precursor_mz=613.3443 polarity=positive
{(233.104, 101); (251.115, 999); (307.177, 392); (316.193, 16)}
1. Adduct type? [2M+H]+
2. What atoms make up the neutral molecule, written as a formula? C15H22N4O3
3. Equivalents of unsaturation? 7
4. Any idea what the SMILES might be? COc1cc(C(=O)NCC2CC(=O)N(C(C)(C)C)C2)ncn1
5. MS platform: Bruker timsTOF Pro 2
6. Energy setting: 40 eV
7. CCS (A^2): 241.0
